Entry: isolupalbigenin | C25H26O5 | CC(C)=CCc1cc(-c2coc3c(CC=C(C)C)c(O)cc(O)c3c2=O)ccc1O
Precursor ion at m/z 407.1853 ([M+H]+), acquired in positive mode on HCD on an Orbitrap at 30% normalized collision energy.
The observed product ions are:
DOMINANT, >30%: 351.1230 [C21H19O5+] | INTERMEDIATE, 5-30%: 295.0606 [C17H11O5+] | MINOR, <5%: 283.0607 [C16H11O5+]
